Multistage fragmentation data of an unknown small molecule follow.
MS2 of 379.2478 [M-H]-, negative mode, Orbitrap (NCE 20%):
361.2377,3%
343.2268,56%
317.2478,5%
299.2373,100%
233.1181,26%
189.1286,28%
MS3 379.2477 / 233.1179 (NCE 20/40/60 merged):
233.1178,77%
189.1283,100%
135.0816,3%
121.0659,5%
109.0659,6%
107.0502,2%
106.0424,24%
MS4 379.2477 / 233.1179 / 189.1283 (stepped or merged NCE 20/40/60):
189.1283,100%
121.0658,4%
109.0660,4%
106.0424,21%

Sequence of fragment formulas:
C22H35O5-, minus C8H18O2 gives C14H17O3-, minus CO2 gives C13H17O-
Formula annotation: C22H36O5. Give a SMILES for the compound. CCCCC(C)CC(O)C=CC1C(O)CC(=O)C1CCCCC=CC(=O)O. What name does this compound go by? Limaprost.
